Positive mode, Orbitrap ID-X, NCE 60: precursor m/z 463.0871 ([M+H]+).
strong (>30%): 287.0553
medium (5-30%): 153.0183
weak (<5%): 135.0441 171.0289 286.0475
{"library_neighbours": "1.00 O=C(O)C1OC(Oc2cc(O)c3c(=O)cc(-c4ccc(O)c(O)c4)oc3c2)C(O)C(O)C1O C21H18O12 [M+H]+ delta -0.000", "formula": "C21H18O12", "diagnostic_ions": "153.0183 = flavonoid A-ring RDA ion (1,3A+)", "np_class": "Shikimates and Phenylpropanoids; Flavonoids; Flavones", "smiles": "O=C(O)C1OC(Oc2cc(-c3cc(=O)c4c(O)cc(O)cc4o3)ccc2O)C(O)C(O)C1O", "name": "Luteolin 3'-o-glucuronide"}
